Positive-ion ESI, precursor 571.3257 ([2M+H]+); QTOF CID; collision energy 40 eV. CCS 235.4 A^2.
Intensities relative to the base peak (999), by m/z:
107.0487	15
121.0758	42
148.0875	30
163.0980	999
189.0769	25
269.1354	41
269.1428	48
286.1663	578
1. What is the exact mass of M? 285.1590
2. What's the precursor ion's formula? C30H39N10O2+
3. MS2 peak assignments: 286.1663 C15H20N5O+, 163.0980 C8H11N4+, 148.0875 C8H10N3+, 121.0758 C7H9N2+
4. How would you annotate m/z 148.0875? C8H10N3+
5. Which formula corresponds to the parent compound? C15H19N5O
6. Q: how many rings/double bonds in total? 9
7. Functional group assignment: primary amine; pyridine
8. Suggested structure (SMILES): CN(C)c1ccc(-c2noc(C3CC(N)C4CC34)n2)nc1
